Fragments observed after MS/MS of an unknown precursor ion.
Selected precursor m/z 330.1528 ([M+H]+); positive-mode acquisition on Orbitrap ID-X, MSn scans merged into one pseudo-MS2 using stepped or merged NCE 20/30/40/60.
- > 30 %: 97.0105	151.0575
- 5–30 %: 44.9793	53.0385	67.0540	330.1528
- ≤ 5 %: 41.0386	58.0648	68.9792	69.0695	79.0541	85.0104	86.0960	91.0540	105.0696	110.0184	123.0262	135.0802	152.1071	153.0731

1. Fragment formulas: 97.0105 C5H5S+; 67.0540 C5H7+; 58.0648 C3H8N+; 53.0385 C4H5+
2. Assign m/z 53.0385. C4H5+
3. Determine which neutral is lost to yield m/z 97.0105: C14H19NO2
4. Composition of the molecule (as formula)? C19H23NO2S
5. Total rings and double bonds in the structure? 9
6. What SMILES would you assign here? Cc1ccc(-c2ccc(S(=O)(=O)N3CCCCCC3)cc2)cc1
